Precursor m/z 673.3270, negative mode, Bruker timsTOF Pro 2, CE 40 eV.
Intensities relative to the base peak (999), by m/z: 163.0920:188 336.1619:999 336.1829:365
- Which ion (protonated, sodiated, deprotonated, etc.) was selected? [2M-H]-
- Proposed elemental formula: C21H23NO3
- Determine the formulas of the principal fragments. 336.1619 C21H22NO3-
